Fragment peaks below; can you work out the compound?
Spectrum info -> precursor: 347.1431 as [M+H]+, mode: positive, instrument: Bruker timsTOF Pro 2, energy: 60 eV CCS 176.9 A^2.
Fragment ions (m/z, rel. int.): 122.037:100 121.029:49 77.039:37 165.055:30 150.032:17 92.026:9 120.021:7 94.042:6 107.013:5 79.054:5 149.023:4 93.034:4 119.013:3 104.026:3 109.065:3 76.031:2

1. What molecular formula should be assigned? C18H22N2O3S
2. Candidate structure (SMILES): COc1cccc(C(=O)N2CCC(c3nc(C)cs3)CC2)c1OC
